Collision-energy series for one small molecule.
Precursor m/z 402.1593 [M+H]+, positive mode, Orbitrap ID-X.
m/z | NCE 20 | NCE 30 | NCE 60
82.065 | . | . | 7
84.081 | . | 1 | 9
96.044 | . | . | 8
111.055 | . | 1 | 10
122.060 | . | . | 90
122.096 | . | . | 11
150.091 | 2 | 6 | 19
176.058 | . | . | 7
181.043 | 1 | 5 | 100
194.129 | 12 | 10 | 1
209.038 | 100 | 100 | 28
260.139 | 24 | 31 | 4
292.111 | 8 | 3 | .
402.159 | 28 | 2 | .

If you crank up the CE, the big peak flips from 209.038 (C9H9N2O2S+) to 181.043 (C8H9N2OS+).
FORMULA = C19H23N5O3S
SMILES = C1C(COc2ccc(C)nn2)CCN1C(=O)CC1CSc2ncc(C)c(=O)n21
